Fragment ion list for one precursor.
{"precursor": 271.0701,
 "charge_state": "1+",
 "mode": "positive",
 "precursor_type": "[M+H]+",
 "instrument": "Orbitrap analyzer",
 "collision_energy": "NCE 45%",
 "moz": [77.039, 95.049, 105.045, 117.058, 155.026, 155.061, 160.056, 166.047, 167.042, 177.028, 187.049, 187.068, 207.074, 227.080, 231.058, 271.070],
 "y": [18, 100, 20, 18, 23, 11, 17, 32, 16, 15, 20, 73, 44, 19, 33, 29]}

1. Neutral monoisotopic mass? 270.0616
2. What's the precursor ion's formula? C12H10F3N2O2+
3. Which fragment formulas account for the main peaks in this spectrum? 231.058 C12H8FN2O2+, 227.080 C11H10F3N2+, 177.028 C6H4F3N2O+, 155.026 C6H4FN2O2+, 77.039 C6H5+
4. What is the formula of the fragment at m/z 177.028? C6H4F3N2O+
5. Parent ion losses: CO2 (carbon dioxide) to 227.080
6. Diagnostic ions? 77.039 = phenyl
7. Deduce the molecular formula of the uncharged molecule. C12H9F3N2O2
8. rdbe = 8
9. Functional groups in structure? carboxylic acid; benzene ring; pyrazole; trifluoromethyl
10. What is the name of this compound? 3-methyl-1-phenyl-5-(trifluoromethyl)-1H-pyrazole-4-carboxylic acid
11. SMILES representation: Cc1nn(-c2ccccc2)c(C(F)(F)F)c1C(=O)O
